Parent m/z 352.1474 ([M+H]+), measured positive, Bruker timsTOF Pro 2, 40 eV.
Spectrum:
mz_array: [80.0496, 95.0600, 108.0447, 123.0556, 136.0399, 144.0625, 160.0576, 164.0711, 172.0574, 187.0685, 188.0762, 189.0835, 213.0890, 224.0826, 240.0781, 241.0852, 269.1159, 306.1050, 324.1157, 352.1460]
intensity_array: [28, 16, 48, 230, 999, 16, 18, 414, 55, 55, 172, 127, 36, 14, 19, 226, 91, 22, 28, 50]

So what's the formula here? C17H19F2N3O3. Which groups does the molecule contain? amide; pyridine. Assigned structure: c1(C(=O)NCc2ccnc(OCC(F)F)c2)ccc(C)nc1OCC.
